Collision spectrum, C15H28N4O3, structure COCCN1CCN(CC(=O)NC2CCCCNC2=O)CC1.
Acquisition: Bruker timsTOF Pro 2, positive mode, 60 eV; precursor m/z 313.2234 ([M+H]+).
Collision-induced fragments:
[
68.0502; 3 [C4H6N+]
70.0656; 16 [C4H8N+]
82.0655; 14 [C5H8N+]
83.0607; 16 [C4H7N2+]
84.0812; 7 [C5H10N+]
97.0765; 37 [C5H9N2+]
98.0842; 100 [C5H10N2+]
100.0762; 4 [C5H10NO+]
112.1002; 5 [C6H12N2+]
114.0916; 14 [C6H12NO+]
142.1105; 8 [C7H14N2O+]
157.1339; 4 [C8H17N2O+]
]
CCS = 175.8
